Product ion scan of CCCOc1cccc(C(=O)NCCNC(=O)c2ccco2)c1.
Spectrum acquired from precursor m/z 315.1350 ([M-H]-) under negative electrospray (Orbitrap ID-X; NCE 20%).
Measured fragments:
41.998 : 42 "CNO-"; 110.024 : 8 "C5H4NO2-"; 178.087 : 3 "C10H12NO2-"; 247.109 : 10 "C13H15N2O3-"; 315.135 : 100 "C17H19N2O4-"
